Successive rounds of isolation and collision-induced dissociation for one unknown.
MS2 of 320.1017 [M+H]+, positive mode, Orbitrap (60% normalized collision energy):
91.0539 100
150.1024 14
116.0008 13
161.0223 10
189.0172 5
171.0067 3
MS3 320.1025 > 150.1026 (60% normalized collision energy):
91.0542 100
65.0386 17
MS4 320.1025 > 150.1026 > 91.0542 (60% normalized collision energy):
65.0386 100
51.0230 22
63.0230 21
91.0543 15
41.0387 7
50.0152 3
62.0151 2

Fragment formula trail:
C13H15ClN7O+ -(C5H3ClN4O)-> C8H12N3+ -(CH5N3)-> C7H7+
{"formula": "C13H14ClN7O", "smiles": "NC(=NCc1ccccc1)NC(=O)c1nc(Cl)c(N)nc1N", "name": "Benzamil"}
